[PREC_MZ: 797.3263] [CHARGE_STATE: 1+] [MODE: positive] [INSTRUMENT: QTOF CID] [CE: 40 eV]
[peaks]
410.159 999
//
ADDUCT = [2M+Na]+
FORMULA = C22H21N5O2
